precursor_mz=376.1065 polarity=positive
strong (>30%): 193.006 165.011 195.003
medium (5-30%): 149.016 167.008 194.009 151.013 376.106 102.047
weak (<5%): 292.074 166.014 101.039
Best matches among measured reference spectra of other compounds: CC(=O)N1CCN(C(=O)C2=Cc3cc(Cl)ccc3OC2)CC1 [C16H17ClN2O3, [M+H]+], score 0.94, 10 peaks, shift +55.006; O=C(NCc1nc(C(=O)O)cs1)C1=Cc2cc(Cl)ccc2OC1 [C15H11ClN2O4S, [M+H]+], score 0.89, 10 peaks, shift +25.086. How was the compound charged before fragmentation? [M+H]+. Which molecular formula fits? C18H18ClN3O4. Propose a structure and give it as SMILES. COC1CC(c2nnc(C)o2)N(C(=O)C2=Cc3cc(Cl)ccc3OC2)C1. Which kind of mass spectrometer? Bruker timsTOF Pro 2. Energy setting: stepped 20/40/60 eV. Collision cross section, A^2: 191.8.
